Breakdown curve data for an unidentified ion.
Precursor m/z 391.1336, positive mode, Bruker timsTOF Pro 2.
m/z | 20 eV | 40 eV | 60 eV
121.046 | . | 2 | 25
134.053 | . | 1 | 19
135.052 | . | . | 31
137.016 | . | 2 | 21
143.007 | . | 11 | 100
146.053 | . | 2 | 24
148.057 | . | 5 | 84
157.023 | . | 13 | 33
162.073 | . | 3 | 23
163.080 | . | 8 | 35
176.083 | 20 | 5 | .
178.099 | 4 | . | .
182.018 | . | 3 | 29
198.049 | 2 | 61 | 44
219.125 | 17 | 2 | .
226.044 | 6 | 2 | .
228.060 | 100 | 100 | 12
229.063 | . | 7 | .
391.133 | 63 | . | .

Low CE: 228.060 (C11H12ClFNO+) most intense. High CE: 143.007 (C7H5ClF+) most intense.
In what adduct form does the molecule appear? [M+H]+. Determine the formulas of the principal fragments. 228.060 C11H12ClFNO+; 198.049 C10H10ClFN+; 182.018 C9H6ClFN+; 163.080 C10H10FN+; 162.073 C10H9FN+; 157.023 C8H7ClF+; 148.057 C9H7FN+; 146.053 C10H7F+. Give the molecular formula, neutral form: C19H20ClFN4O2. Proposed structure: Cc1c(-c2cc(CN3CCOC(c4ccc(F)c(Cl)c4)C3)on2)cnn1C. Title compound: 2-(3-chloro-4-fluorophenyl)-4-{[3-(1,5-dimethyl-1H-pyrazol-4-yl)-1,2-oxazol-5-yl]methyl}morpholine.
